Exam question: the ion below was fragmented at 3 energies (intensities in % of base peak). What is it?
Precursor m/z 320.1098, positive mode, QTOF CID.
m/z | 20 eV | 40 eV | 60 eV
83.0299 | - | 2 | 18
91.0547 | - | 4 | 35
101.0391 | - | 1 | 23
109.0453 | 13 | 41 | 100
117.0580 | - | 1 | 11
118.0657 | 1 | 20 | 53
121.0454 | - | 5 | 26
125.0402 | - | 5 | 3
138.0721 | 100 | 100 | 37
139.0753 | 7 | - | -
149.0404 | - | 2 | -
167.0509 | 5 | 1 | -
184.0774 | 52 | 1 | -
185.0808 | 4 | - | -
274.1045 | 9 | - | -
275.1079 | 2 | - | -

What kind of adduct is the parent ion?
[M+H]+
Which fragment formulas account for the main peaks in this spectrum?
121.0454 C8H6F+; 109.0453 C7H6F+; 101.0391 C8H5+; 91.0547 C7H7+
Formula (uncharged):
C17H15F2NO3
SMILES:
O=C(Cc1cccc(F)c1)NC(Cc1ccc(F)cc1)C(=O)O
